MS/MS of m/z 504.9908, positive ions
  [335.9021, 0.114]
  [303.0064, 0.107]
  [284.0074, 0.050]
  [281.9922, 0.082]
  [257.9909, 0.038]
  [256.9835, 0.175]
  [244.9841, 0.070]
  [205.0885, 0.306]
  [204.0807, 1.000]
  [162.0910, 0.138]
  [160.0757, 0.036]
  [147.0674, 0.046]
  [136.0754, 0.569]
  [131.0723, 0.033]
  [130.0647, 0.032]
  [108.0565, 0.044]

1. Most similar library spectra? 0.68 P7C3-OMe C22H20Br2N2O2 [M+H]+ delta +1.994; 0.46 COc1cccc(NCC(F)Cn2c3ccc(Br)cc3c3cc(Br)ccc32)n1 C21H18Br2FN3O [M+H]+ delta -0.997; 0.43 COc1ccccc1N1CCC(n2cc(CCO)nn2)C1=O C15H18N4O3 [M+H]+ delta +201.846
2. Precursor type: [M+H]+
3. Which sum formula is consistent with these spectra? C22H19Br2FN2O
4. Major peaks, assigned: 335.9021 C13H8Br2N+; 284.0074 C15H11BrN+; 257.9909 C13H9BrN+; 256.9835 C13H8BrN+; 162.0910 C10H12NO+; 147.0674 C9H9NO+; 136.0754 C8H10NO+; 108.0565 C7H8O+
5. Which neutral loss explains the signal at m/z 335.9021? C9H12FNO
6. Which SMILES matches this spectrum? COc1cccc(NCC(F)Cn2c3ccc(Br)cc3c3cc(Br)ccc32)c1
7. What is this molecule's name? P7C3-A20
8. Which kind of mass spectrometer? Orbitrap ID-X
9. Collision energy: 60% (normalized)
